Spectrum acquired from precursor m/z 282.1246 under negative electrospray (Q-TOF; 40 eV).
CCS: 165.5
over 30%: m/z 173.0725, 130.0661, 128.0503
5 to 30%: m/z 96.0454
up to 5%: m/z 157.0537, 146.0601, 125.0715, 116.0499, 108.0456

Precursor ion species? [M-H]-
Candidate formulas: C16H17N3O2 (-0.7 ppm), C8H21N5O4S (+1.6 ppm), C10H22ClN3O4 (+7.0 ppm), C15H22ClNO2 (-7.2 ppm); 22 CHNOPSFCl formulas within 10 ppm
Which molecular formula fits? C16H17N3O2
Structure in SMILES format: Cc1noc(C)c1CNC(=O)Cc1c[nH]c2ccccc12
